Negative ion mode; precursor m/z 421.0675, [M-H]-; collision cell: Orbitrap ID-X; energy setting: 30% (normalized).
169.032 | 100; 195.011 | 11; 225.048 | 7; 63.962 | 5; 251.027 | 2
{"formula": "C22H18N2O3S2", "smiles": "Cc1ccc(S(=O)(=O)CC(=O)Nc2nc(-c3ccc4ccccc4c3)cs2)cc1"}
